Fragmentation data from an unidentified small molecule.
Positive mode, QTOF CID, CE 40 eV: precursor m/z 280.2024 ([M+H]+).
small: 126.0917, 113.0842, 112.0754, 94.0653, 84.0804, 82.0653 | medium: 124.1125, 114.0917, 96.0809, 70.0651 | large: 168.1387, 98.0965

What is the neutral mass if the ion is [M+H]+? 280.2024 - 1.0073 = 279.1951 Da.
There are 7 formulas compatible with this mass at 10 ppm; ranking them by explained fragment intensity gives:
C15H25N3O2 +1.6 ppm, 98%
C8H22FN9O +7.1 ppm, 56%
C12H26FN3O3 -2.5 ppm, 46%
C13H30NO3P -4.3 ppm, 46%
Record: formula C15H25N3O2; mass accuracy +1.6 ppm; RDBE 5; chosen by fragment support.
Candidate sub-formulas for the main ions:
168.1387 C10H18NO+, loss of C5H8N2O
114.0917 C6H12NO+, loss of C9H14N2O
98.0965 C6H12N+, loss of C9H14N2O2
96.0809 C6H10N+, loss of C9H16N2O2
70.0651 C4H8N+, loss of C11H18N2O2; pyrrolinium (proline/pyrrolidine immonium)
The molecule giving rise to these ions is CC(C)c1nc(C2CCCN2CCOCC2CC2)no1 (C15H25N3O2).
